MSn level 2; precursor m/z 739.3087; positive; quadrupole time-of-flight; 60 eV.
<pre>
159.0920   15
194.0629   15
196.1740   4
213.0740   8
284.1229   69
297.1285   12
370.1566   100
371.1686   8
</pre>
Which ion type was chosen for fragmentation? [2M+H]+. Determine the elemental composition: C20H23N3O2S. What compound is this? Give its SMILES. c1cccc2c1NC(=O)C(C)CN2C(=O)c1csc(C2CCCCC2)n1.
